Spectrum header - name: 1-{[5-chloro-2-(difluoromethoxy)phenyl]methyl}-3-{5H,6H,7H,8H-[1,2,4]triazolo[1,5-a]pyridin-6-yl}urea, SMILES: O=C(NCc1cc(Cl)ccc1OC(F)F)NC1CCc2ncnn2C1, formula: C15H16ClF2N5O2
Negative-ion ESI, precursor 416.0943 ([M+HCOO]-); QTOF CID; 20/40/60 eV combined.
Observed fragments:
-----
126.9955(4) C6H4ClO-
140.0034(5)
156.0222(100) C7H7ClNO-
166.0066(9) C8H5ClNO-
182.0016(3) C8H5ClNO2-
302.0823(4)
320.0923(61) C14H15ClN5O2-
370.0889(59) C15H15ClF2N5O2-
-----
